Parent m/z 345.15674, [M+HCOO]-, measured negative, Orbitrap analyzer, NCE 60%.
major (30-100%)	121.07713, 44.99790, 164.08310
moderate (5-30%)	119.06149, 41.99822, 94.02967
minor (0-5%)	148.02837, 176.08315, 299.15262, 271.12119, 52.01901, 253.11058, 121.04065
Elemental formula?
C16H20N4O2
Top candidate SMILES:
CCOc1ncccc1CNC(=O)c1n[nH]c2c1CCCC2
Any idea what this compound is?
N-[(2-ETHOXYPYRIDIN-3-YL)METHYL]-4,5,6,7-TETRAHYDRO-1H-INDAZOLE-3-CARBOXAMIDE
